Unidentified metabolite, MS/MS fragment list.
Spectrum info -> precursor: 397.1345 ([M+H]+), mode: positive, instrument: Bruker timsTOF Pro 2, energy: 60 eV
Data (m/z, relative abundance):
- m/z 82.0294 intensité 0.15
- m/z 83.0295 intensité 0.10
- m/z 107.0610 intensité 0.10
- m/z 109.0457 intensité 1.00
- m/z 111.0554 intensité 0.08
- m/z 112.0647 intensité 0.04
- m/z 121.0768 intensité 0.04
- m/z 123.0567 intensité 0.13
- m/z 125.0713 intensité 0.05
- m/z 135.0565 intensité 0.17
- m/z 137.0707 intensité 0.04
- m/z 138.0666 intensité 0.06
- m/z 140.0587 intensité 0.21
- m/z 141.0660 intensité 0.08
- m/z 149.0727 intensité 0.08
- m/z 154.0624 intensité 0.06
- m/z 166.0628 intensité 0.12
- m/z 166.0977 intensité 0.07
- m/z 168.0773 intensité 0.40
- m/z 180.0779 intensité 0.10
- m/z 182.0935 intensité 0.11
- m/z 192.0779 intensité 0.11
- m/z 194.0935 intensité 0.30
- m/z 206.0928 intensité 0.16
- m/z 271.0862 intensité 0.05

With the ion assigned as [M+H]+, the free molecule has mass 397.1345 - 1.0073 = 396.1272.
166 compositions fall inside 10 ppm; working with C17H21FN4O4S (+1.2 ppm; RDBE 9).
How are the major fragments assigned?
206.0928 C10H12N3O2+, loss of C7H10FNO2S
168.0773 C7H10N3O2+, loss of C10H12FNO2S
166.0977 C8H12N3O+, loss of C9H10FNO3S
141.0660 C6H9N2O2+, loss of C11H13FN2O2S
138.0666 C6H8N3O+, loss of C11H14FNO3S
111.0554 C5H7N2O+, loss of C12H15FN2O3S
109.0457 C7H6F+, loss of C10H16N4O4S; fluorobenzyl
Matched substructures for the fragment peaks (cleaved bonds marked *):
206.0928 *C1CCN(c2cc(=O)n(C)c(=O)n2C)C1
141.0660 *c1cc(=O)n(C)c(=O)n1C
109.0457 *Cc1ccccc1F
Match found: C17H21FN4O4S / Cn1c(N2CCC(NS(=O)(=O)Cc3ccccc3F)C2)cc(=O)n(C)c1=O
